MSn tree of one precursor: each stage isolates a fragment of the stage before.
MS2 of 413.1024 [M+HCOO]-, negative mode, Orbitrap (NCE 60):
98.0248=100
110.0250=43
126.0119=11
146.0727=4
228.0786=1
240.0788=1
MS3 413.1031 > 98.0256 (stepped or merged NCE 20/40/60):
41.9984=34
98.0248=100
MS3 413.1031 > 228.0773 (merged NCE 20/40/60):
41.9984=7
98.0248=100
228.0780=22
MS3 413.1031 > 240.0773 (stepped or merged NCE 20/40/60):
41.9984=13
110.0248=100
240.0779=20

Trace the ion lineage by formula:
C20H18ClN4O4- -(C16H14ClN3O2)-> C4H4NO2-
C20H18ClN4O4- -(C8H8ClNO2)-> C12H10N3O2-
C20H18ClN4O4- -(C7H8ClNO2)-> C13H10N3O2-
What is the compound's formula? C19H17ClN4O2. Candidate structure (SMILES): O=C(NCc1nc2ccccc2[nH]1)C1CC(=O)N(c2ccc(Cl)cc2)C1.
